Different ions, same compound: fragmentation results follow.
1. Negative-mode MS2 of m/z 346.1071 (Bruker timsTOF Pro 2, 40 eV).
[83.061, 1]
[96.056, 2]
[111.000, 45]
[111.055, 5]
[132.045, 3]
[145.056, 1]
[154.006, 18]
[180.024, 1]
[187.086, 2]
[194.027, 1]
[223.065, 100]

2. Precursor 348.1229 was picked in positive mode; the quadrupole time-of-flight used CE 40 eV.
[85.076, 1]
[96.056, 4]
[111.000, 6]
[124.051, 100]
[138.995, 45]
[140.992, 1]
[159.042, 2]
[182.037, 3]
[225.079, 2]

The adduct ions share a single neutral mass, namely 347.1144 from 346.1071 as [M-H]-, 347.1156 from 348.1229 as [M+H]+.
- Give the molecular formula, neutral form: C16H18ClN5O2
- Key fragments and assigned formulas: from the [M+H]+ precursor, 182.037 C9H9ClNO+; 138.995 C7H4ClO+; 124.051 C5H6N3O+; 111.000 C6H4Cl+; 96.056 C4H6N3+
- Chemical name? 4-(3-chlorobenzoyl)-N-(1-methyl-1H-pyrazol-5-yl)piperazine-1-carboxamide
- Tentative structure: Cn1nccc1NC(=O)N1CCN(C(=O)c2cccc(Cl)c2)CC1
